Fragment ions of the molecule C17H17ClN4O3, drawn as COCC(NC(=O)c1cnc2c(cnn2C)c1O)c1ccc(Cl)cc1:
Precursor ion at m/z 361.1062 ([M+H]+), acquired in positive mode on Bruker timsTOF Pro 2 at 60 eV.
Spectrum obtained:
91.056 32
93.046 19
101.040 33
102.047 41
103.055 21
105.071 12
115.055 8
119.050 7
120.056 14
125.016 8
132.057 14
134.073 33
137.016 45
139.032 9
148.051 18
176.046 100
